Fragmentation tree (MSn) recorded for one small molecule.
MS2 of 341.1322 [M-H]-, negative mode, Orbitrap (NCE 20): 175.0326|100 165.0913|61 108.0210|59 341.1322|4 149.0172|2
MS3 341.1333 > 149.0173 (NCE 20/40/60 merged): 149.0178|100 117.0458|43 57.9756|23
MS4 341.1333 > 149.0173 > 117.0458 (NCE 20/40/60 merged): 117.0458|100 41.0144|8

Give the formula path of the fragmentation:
C19H21N2O2S- -(C12H16O2)-> C7H5N2S- -(S)-> C7H5N2-
- Identify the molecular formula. C19H22N2O2S
- Compound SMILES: CCC(C)Oc1ccc(OCCSc2nc3ccccc3[nH]2)cc1
